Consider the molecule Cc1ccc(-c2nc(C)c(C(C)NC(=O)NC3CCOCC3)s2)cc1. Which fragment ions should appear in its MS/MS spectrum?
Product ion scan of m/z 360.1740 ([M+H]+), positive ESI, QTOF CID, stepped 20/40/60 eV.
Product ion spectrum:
[
{118.066, 9},
{189.062, 7} C11H11NS+,
{190.069, 34} C11H12NS+,
{202.069, 3} C12H12NS+,
{215.065, 11} C12H11N2S+,
{216.084, 63} C13H14NS+,
{259.091, 96} C14H15N2OS+,
{360.175, 100} C19H26N3O2S+
]
